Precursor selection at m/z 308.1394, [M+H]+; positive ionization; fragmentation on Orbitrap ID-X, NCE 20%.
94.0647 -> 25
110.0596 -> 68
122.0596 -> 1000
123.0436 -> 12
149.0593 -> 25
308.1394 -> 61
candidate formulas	C18H17N3O2 (+0.2 ppm), C9H19FN7O2P (-0.2 ppm), C8H15F2N9O2 (+1.5 ppm), C12H22ClF4NO (-1.6 ppm), C13H20F3N3S (-2.9 ppm); 16 CHNOPSFCl formulas within 5 ppm
formula	C18H17N3O2
fragments	122.0596 C7H8NO+; 110.0596 C6H8NO+
smiles	COc1ncccc1CN(C)C(=O)c1nccc2ccccc12
name	N-[(2-METHOXYPYRIDIN-3-YL)METHYL]-N-METHYLISOQUINOLINE-1-CARBOXAMIDE
